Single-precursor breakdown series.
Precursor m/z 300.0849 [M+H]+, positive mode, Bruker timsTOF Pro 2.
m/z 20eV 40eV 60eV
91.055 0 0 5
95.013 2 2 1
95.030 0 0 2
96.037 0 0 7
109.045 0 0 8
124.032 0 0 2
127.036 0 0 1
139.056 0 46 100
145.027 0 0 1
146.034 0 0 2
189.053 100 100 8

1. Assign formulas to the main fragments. 189.053 C9H8F3O+
2. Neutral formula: C14H12F3NO3
3. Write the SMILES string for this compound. COc1ccc(C(NC(=O)c2ccco2)C(F)(F)F)cc1
